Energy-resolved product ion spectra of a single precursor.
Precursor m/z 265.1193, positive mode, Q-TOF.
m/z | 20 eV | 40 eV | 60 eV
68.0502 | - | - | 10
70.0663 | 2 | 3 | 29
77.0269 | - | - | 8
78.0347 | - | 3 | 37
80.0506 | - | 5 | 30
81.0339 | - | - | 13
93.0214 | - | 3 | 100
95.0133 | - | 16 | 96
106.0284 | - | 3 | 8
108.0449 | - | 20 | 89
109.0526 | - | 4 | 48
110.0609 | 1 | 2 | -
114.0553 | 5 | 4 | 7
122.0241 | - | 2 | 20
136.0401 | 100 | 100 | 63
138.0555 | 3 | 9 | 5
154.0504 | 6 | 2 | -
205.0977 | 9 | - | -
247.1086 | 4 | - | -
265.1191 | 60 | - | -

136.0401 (C7H6NO2+) rules the low-energy spectrum, and 93.0214 (C5H3NO+) rules the high-energy one.
Q: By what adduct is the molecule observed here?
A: [M+H]+
Q: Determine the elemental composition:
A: C13H16N2O4
Q: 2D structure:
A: C(=O)(c1ccc(OC)nc1)N1CCCC1CC(=O)O
